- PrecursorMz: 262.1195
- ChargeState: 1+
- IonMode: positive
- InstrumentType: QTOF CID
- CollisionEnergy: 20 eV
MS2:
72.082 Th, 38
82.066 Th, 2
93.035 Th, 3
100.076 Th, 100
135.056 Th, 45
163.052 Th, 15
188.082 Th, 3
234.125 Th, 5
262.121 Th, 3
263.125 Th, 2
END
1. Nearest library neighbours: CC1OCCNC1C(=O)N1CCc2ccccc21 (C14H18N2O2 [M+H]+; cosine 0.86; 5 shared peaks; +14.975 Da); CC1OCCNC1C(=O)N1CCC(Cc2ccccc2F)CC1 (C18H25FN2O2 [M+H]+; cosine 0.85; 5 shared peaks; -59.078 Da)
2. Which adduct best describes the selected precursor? [M+H]+
3. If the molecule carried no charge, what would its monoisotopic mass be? 261.1113
4. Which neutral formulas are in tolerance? C8H18F3N3OS (-0.2 ppm), C13H15N3O3 (+3.4 ppm), C12H20ClNO3 (-3.6 ppm), C8H16ClN7O (+6.7 ppm), C7H16N7O2P (+7.3 ppm); 15 CHNOPSFCl formulas within 10 ppm
5. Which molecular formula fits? C13H15N3O3
6. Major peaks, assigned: 234.125 C12H16N3O2+, 163.052 C8H7N2O2+, 135.056 C7H7N2O+, 100.076 C5H10NO+, 93.035 C6H5O+, 72.082 C4H10N+
7. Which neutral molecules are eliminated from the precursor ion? CO (carbon monoxide) to 234.125
8. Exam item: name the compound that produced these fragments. 3-(5-{[(oxolan-3-yl)amino]methyl}-1,2,4-oxadiazol-3-yl)phenol
9. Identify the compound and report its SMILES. Oc1cccc(-c2noc(CNC3CCOC3)n2)c1
